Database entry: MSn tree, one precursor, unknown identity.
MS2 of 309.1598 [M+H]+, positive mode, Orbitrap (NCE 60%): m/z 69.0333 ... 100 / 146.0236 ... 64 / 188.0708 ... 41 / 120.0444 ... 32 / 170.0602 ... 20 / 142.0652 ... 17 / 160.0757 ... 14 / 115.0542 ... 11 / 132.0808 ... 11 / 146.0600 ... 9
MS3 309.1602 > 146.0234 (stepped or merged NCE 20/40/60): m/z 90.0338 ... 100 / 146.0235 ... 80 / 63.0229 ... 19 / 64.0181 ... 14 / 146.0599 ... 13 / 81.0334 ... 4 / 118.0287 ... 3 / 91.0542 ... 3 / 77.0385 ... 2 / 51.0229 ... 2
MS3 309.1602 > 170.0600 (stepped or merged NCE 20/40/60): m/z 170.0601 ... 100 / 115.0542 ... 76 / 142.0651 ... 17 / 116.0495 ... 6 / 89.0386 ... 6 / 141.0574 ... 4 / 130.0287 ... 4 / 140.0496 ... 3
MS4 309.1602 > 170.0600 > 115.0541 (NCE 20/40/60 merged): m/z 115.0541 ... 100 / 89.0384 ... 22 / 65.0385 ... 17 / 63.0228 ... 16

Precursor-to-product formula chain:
C19H21N2O2+ -(C11H17N)-> C8H4NO2+
C19H21N2O2+ -(C8H13NO)-> C11H8NO+ -(C2HNO)-> C9H7+
Q: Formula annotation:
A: C19H20N2O2
Q: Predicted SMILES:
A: Cc1ccc(NC(=O)c2ccccc2NC(=O)C2CC2)cc1C
Q: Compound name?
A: 2-[(cyclopropylcarbonyl)amino]-N-(3,4-dimethylphenyl)benzamide
